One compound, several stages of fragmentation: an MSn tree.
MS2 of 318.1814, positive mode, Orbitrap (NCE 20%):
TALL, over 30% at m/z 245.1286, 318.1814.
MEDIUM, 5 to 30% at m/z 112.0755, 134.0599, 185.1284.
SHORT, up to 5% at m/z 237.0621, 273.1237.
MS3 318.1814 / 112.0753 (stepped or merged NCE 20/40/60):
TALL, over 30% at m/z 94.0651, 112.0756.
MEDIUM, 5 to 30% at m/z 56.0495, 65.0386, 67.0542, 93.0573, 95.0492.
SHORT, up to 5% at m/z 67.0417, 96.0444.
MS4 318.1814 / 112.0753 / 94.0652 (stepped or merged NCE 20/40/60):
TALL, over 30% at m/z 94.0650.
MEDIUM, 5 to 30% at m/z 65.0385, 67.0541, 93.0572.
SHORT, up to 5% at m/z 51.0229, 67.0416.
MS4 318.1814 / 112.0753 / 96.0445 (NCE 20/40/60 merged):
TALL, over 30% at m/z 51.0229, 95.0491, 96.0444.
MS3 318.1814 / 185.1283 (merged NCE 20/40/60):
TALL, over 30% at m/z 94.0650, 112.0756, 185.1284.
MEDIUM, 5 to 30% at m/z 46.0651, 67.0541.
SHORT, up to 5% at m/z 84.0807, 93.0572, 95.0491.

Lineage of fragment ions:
C17H24N3O3+, minus C11H14N2O2 gives C6H10NO+, minus H2O gives C6H8N+
C17H24N3O3+, minus C11H14N2O2 gives C6H10NO+, minus CH4 gives C5H6NO+
C17H24N3O3+, minus C8H7NO gives C9H17N2O2+
Question: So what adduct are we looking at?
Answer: [M+H]+
Question: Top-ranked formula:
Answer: C17H23N3O3
Question: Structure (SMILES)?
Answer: CN(C)C(=O)C1CC2OCCC2N1C(=O)CCc1cccnc1
